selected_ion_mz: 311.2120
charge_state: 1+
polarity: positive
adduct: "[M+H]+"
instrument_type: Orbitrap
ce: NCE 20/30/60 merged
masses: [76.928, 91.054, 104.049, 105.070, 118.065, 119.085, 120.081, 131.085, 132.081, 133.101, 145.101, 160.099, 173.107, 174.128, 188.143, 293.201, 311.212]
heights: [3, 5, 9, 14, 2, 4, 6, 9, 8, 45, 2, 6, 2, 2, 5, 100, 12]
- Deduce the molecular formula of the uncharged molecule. C20H26N2O
- Annotation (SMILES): OC(CN1CCN(c2ccccc2)CC1)c1ccc(C)cc1C
- So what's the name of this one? 1-(2,4-DIMETHYLPHENYL)-2-(4-PHENYLPIPERAZIN-1-YL)ETHAN-1-OL
